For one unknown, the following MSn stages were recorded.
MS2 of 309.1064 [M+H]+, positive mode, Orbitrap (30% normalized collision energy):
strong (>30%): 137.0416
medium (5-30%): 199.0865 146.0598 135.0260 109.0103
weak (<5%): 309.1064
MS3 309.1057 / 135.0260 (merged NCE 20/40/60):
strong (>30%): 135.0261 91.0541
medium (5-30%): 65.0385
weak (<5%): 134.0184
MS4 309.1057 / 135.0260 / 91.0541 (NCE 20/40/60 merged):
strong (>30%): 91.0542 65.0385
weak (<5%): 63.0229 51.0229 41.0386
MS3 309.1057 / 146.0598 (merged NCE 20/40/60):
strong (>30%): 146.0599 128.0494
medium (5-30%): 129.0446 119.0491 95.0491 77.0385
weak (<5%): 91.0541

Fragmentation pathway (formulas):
C18H17N2OS+, minus C10H10N2O gives C8H7S+, minus CS gives C7H7+
1. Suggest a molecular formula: C18H16N2OS
2. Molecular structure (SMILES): O=C(NCCSc1ccccc1)c1ccc2ccccc2n1
3. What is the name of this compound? N-[2-(Phenylsulfanyl)ethyl]-2-quinolinecarboxamide
